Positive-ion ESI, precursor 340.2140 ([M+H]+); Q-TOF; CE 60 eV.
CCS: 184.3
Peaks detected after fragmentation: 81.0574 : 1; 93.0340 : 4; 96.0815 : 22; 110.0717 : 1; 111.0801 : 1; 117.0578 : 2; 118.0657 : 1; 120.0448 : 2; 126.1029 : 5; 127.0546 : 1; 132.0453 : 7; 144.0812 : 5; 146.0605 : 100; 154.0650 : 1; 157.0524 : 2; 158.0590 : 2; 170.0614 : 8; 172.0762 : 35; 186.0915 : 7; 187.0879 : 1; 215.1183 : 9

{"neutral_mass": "339.2059", "precursor_ion": "C19H26N5O+", "fragments": "215.1183 C13H15N2O+, 186.0915 C12H12NO+, 172.0762 C11H10NO+, 170.0614 C11H8NO+, 146.0605 C9H8NO+, 144.0812 C10H10N+, 132.0453 C8H6NO+, 96.0815 C6H10N+", "formula": "C19H25N5O", "rdbe": "10", "groups": "tertiary amine, benzene ring, piperidine", "smiles": "CC(C)c1nnc(CN2CCCC(c3nc4ccccc4o3)C2)n1C"}
